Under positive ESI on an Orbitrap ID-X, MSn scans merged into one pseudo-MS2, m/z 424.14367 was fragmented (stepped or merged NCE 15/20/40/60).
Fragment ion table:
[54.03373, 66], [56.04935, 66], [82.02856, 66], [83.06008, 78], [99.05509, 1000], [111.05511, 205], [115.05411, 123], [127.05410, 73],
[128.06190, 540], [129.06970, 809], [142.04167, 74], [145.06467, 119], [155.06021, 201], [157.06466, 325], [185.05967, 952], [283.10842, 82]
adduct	[M+H]+
neutral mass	423.1350
formula	C23H22ClN3O3
smiles	CC(CC(=O)Nc1cccc(Cl)c1C)=NNC(=O)COc1ccc2ccccc2c1
